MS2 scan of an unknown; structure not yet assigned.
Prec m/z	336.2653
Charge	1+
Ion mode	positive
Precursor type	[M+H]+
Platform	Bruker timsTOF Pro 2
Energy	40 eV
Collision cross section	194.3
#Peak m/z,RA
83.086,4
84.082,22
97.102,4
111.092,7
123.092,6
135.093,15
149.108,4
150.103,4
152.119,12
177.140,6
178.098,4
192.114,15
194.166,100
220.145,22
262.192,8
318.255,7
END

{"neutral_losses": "H2O (water) to 318.255", "formula": "C19H33N3O2", "smiles": "C(O)(CC(=O)N1CCC(c2ccnn2CCC)CC1)CC(C)(C)C"}
